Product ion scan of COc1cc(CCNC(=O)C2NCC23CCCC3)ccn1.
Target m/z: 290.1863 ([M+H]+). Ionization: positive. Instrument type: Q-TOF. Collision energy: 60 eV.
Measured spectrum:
104.051 100
136.077 68
77.040 56
79.055 22
121.053 20
110.097 19
120.045 18
124.077 13
92.051 11
81.071 7
91.055 5
80.051 4
123.068 4
95.087 4
